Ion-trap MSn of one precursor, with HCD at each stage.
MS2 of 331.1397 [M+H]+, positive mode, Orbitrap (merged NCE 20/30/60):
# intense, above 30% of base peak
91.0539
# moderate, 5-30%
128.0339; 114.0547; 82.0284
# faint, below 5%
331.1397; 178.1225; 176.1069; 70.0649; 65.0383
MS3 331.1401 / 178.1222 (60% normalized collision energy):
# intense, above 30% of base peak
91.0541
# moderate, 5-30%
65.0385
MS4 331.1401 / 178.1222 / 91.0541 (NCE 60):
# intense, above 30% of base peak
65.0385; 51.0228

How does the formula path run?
C16H19N4O4+, minus C5H3N3O3 gives C11H16NO+, minus C4H9NO gives C7H7+
formula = C16H18N4O4
smiles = O=C(O)Cn1cc(C(=O)N2CCC(OCc3ccccc3)C2)nn1
